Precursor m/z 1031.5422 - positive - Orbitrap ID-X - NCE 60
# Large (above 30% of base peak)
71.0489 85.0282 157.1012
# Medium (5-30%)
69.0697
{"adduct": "[M+H-H2O]+", "neutral_mass": "1048.5454", "formula": "C51H84O22", "np_class": "Terpenoids / Steroids / Furostane steroids", "smiles": "CC(CCC1(O)OC2CC3C4CC=C5CC(OC6OC(CO)C(OC7OC(C)C(O)C(O)C7O)C(O)C6OC6OC(C)C(O)C(O)C6O)CCC5(C)C4CCC3(C)C2C1C)COC1OC(CO)C(O)C(O)C1O", "name": "Protodioscin", "reported_from": "Tribulus terrestris, Trigonella foenum-graecum and others"}
